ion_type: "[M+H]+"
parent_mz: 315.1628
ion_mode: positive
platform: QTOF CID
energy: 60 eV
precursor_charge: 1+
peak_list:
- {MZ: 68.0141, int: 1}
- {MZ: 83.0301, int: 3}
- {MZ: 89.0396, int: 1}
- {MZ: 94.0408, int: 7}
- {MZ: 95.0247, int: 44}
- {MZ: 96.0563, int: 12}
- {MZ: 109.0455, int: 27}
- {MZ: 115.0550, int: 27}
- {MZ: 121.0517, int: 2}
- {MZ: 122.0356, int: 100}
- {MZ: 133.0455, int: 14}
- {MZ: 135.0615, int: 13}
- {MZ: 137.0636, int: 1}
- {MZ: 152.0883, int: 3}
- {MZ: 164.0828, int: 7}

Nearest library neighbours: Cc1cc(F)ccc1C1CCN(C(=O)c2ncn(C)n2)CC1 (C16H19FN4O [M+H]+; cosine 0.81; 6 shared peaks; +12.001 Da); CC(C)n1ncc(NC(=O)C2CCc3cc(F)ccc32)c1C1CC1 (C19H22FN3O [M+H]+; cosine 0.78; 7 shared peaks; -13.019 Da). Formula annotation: C17H19FN4O. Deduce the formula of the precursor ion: C17H20FN4O+. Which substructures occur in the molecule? amide; benzene ring; pyrazole; aryl fluoride. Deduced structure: CC1CNc2c(C(=O)NC3CC3c3ccc(F)cc3)cnn2C1.
